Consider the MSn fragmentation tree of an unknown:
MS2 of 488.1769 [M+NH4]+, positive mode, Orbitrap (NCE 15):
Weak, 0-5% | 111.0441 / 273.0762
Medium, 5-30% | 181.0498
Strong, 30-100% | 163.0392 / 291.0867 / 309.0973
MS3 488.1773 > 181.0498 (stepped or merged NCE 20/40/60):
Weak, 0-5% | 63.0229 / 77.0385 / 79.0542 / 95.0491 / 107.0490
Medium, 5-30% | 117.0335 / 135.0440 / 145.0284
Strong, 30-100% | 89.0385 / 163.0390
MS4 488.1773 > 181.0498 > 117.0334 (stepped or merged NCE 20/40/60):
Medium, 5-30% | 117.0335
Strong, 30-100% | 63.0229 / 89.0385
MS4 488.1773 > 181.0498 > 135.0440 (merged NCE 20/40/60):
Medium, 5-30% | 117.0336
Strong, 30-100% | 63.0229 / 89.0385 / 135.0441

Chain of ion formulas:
C21H30NO12+ -(C12H21NO8)-> C9H9O4+ -(CH4O3)-> C8H5O+
C21H30NO12+ -(C12H21NO8)-> C9H9O4+ -(CH2O2)-> C8H7O2+
Q: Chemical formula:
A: C21H26O12
Q: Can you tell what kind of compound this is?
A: Hydroxycinnamic acids and derivatives
Q: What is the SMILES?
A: O=C(C=Cc1ccc(O)c(O)c1)OC1C(O)C=CC(OC2OC(CO)C(O)C(O)C2O)C1O
